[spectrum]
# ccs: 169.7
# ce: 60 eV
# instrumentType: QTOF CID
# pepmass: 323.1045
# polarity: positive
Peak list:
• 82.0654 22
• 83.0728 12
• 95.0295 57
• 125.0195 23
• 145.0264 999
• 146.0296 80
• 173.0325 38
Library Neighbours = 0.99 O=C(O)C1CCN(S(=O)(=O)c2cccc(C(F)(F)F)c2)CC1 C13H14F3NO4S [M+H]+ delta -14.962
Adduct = [M+H]+
Neutral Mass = 322.0963
Formula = C13H17F3N2O2S
Fragments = 145.0264 C7H4F3+
Smiles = CNC1CCCN(S(=O)(=O)c2cccc(C(F)(F)F)c2)C1
